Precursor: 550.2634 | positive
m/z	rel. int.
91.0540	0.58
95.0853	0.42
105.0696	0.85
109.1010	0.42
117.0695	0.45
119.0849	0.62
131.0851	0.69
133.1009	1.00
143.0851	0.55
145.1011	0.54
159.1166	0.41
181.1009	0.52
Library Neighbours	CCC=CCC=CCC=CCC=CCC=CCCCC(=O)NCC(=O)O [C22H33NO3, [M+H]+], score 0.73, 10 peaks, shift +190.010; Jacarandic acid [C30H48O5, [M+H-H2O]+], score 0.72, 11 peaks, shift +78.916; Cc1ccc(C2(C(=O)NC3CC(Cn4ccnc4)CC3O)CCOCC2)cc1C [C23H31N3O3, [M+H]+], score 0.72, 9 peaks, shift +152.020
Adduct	[M+NH4]+
Candidate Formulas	C22H37N4O9P (-0.5 ppm), C24H38ClFN4O4S (+1.8 ppm), C28H36O10 (-2.4 ppm), C15H34F6N10S2 (-3.3 ppm), C23H39F3O8S (-4.1 ppm); 187 CHNOPSFCl formulas within 5 ppm
Formula	C28H36O10
Fragments	181.1009 C14H13+, 145.1011 C11H13+, 143.0851 C11H11+, 133.1009 C10H13+, 131.0851 C10H11+, 119.0849 C9H11+, 105.0696 C8H9+, 91.0540 C7H7+
Class	Prenol lipids / Terpene lactones
Groups	carboxylic acid; ester; lactone
Smiles	C=C1CCC2C(C)(COC(=O)CCC(=O)O)C(OC(=O)CCC(=O)O)CCC2(C)C1C=CC1=CCOC1=O
Name	Dehydroandrographolide succinate
Instrument	Orbitrap ID-X
Collision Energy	NCE 60%
